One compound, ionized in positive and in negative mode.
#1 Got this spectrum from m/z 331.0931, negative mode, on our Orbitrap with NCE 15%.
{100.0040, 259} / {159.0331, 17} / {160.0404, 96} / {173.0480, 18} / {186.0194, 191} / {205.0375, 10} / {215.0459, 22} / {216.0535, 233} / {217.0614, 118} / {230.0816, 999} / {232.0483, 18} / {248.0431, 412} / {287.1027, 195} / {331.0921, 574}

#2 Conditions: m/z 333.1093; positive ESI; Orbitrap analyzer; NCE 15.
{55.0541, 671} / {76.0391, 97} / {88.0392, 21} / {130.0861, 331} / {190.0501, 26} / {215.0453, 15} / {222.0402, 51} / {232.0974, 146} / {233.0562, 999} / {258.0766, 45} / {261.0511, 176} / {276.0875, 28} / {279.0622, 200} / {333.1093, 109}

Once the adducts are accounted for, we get 332.1004 from 331.0931 as [M-H]-, 332.1020 from 333.1093 as [M+H]+.
1. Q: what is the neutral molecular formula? C16H16N2O6
2. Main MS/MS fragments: from the [M+H]+ precursor, 279.0622 C12H11N2O6+, 261.0511 C12H9N2O5+, 233.0562 C11H9N2O4+, 232.0974 C13H14NO3+, 55.0541 C4H7+
3. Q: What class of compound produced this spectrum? Amino acids, peptides, and analogues
4. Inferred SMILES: O=C(O)CNC(=O)c1c(O)c2ccccc2n(OCC2CC2)c1=O
5. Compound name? Desidustat
